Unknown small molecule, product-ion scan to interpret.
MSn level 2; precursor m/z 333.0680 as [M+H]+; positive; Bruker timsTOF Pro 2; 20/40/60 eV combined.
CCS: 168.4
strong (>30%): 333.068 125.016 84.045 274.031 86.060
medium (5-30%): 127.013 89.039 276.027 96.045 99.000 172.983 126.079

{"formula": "C13H17ClN2O4S", "rdbe": "6", "groups": "amide; sulfonamide; benzene ring; morpholine; aryl chloride", "smiles": "CNC(=O)C1CN(S(=O)(=O)c2cccc(Cl)c2C)CCO1"}
